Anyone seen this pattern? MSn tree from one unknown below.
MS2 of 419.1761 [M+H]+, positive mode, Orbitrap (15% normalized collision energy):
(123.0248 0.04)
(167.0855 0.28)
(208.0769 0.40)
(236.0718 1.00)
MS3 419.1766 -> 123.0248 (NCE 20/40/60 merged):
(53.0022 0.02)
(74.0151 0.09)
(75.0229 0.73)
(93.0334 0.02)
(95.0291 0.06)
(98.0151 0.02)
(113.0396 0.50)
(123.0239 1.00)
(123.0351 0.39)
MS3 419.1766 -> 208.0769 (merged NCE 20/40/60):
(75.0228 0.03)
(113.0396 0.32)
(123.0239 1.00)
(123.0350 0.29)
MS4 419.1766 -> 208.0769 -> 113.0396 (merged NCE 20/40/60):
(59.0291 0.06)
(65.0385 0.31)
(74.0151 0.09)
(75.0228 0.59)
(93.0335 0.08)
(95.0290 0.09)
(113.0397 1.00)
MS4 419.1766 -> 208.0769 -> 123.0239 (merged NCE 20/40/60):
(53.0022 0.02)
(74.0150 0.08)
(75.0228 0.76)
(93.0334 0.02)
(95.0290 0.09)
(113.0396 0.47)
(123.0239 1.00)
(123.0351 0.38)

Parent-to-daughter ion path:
C25H24FN2O3+ -(C18H20N2O2)-> C7H4FO+
C25H24FN2O3+ -(C14H13NO)-> C11H11FNO2+ -(C4H7NO)-> C7H4FO+
Formula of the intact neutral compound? C25H23FN2O3
Best-matching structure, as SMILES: O=C(NCc1ccc(-c2ccccc2)cc1)C1CC(O)CN1C(=O)c1ccc(F)cc1
